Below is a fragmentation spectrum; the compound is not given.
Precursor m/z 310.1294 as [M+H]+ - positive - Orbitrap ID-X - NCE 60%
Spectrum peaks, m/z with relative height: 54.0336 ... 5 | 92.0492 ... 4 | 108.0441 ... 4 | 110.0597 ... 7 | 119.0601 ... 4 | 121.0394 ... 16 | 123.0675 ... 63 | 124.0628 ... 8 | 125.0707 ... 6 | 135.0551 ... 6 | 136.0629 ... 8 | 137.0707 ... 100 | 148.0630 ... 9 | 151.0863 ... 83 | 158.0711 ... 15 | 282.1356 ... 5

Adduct [M+H]+ -> M = 310.1294 - 1.0073 = 309.1221 Da
Neutral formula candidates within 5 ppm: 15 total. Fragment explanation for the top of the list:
C16H15N5O2 -1.5 ppm, 99%
C8H17ClFN9O -2.4 ppm, 92%
C11H15F4N5O +2.8 ppm, 94%
Since C16H15N5O2 explains more fragment intensity than any rival, it was chosen (-1.5 ppm, RDBE 12).
The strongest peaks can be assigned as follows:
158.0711 C9H8N3+, loss of C7H8N2O2
151.0863 C8H11N2O+, loss of C8H5N3O
148.0630 C8H8N2O+, loss of C8H8N3O
137.0707 C7H9N2O+, loss of C9H7N3O
136.0629 C7H8N2O+, loss of C9H8N3O
135.0551 C7H7N2O+, loss of C9H9N3O
125.0707 C6H9N2O+, loss of C10H7N3O
121.0394 C6H5N2O+, loss of C10H11N3O
110.0597 C6H8NO+, loss of C10H8N4O
Fragment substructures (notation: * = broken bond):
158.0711 *CCN(C*)c1ccc(C#N)cn1
151.0863 *CCN(*)c1ccnc(OC)c1
148.0630 *CCN(*)c1ccnc(OC)c1
137.0707 *CN(*)c1ccnc(OC)c1
Structure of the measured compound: 6-[4-(2-Methoxypyridin-4-yl)-3-oxopiperazin-1-yl]pyridine-3-carbonitrile, C16H15N5O2, COc1cc(N2CCN(c3ccc(C#N)cn3)CC2=O)ccn1.
